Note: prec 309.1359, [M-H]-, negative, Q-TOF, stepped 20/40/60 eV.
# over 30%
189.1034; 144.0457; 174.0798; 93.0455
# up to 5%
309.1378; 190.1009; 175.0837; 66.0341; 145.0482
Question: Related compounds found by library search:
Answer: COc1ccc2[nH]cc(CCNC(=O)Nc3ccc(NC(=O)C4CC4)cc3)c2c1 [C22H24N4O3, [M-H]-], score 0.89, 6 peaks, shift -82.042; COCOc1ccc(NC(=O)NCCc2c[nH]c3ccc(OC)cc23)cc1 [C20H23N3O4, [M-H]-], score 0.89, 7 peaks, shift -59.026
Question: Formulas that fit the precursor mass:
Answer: C17H18N4O2 (+0.6 ppm), C11H24Cl2N6 (-2.5 ppm), C11H20F2N4O4 (-6.7 ppm); 32 CHNOPSFCl formulas within 10 ppm
Question: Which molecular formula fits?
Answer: C17H18N4O2
Question: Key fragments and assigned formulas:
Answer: 189.1034 C11H13N2O-; 174.0798 C10H10N2O-; 144.0457 C9H6NO-; 93.0455 C5H5N2-
Question: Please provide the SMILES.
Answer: COc1ccc2[nH]cc(CCNC(=O)Nc3cccnc3)c2c1
